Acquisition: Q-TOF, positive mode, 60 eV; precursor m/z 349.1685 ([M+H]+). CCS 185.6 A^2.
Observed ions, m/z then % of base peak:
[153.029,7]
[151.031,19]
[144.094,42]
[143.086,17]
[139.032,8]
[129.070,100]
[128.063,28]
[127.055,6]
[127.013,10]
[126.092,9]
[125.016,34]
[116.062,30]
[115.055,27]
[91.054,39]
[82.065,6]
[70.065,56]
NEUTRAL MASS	348.1605
FORMULA	C19H25ClN2O2
RDBE	8
SMILES	c1(Cl)cccc(C2(C(=O)NCC3CCN(C)C(=O)C3)CC(C)C2)c1
NAME	1-(3-chlorophenyl)-3-methyl-N-[(1-methyl-2-oxopiperidin-4-yl)methyl]cyclobutane-1-carboxamide
